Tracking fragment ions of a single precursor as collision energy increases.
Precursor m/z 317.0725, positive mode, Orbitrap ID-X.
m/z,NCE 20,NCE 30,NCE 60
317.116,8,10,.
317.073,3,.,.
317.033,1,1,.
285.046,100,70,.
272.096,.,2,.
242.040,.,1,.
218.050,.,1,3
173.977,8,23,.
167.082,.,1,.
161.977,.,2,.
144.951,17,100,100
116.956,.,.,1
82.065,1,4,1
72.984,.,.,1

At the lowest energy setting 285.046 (C12H14ClN2O2S+) is the base peak; at the highest, 144.951 (C5H2ClOS+) is.
adduct: [M+H]+
fragments: 285.046 C12H14ClN2O2S+; 173.977 C6H5ClNOS+; 144.951 C5H2ClOS+
formula: C13H17ClN2O3S
smiles: COC(=O)N1CCC(CNC(=O)c2ccc(Cl)s2)CC1
